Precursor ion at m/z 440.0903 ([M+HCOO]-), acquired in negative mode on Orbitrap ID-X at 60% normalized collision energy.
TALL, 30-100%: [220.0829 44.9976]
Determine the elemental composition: C17H19Cl2N5O2
Propose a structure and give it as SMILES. Cc1nnc(CNC(=O)C2CCCN2C(=O)c2cc(Cl)ccc2Cl)n1C
Best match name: 1-(2,5-dichlorobenzoyl)-N-[(4,5-dimethyl-4H-1,2,4-triazol-3-yl)methyl]pyrrolidine-2-carboxamide
